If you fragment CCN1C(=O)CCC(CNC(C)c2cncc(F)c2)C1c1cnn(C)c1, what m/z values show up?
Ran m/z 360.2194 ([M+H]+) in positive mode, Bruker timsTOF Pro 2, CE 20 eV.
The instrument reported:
{208.1478, 100}
{220.1432, 84} <C12H18N3O+>
{222.0506, 5}
{239.0619, 3}
{341.2224, 2} <C19H27N5O+>
